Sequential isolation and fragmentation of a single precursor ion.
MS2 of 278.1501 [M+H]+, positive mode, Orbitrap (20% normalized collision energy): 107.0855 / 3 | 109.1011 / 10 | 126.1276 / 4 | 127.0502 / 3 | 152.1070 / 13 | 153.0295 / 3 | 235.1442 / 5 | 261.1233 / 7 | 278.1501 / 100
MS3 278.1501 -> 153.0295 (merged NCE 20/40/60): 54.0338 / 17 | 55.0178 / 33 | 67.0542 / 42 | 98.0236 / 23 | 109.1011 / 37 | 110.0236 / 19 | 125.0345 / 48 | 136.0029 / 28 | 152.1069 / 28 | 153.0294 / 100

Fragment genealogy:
C14H20N3O3+ -(C8H15N)-> C6H5N2O3+
{"formula": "C14H19N3O3", "smiles": "CC1(C)CC2CN(C(=O)Cc3cc(=O)[nH]c(=O)[nH]3)CC21"}
